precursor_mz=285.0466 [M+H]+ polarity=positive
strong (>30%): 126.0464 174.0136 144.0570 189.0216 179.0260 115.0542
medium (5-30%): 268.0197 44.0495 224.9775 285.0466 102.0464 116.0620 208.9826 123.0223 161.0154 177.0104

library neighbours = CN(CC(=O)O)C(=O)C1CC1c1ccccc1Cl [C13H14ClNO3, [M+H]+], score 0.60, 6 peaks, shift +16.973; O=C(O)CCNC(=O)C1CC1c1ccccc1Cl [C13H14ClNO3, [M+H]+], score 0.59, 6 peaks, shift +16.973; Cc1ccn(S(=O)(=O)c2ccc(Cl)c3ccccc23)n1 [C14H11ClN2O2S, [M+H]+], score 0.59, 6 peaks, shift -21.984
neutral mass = 284.0386
formula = C12H13ClN2O2S
precursor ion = C12H14ClN2O2S+
fragments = 268.0197 C12H11ClNO2S+, 224.9775 C10H6ClO2S+, 208.9826 C10H6ClOS+, 161.0154 C10H6Cl+, 126.0464 C10H6+, 123.0223 C2H7N2O2S+, 44.0495 C2H6N+
class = Naphthalene sulfonic acids and derivatives
smiles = NCCNS(=O)(=O)c1cccc2c(Cl)cccc12
instrument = Orbitrap ID-X, MSn scans merged into one pseudo-MS2
collision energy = merged NCE 20/30/40/60
